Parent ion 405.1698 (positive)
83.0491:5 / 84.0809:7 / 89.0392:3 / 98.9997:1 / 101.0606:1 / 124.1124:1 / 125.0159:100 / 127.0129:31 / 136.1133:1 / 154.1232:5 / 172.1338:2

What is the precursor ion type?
[M+H]+
Monoisotopic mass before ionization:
404.1615
Formulas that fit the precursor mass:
C20H25ClN4O3 (+2.5 ppm), C18H29FN2O3S2 (+5.3 ppm), C13H21F5N6O3 (+7.4 ppm); 142 CHNOPSFCl formulas within 10 ppm
Top-ranked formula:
C20H25ClN4O3
Label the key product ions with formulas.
154.1232 C9H16NO+; 125.0159 C7H6Cl+; 84.0809 C5H10N+; 83.0491 C5H7O+
Can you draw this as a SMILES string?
CC1(C)CN(C(=O)Nc2cnn(Cc3ccc(Cl)cc3)c2)CC2(CCOC2)O1
Instrument:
Bruker timsTOF Pro 2
Which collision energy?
40 eV
CCS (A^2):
207.5
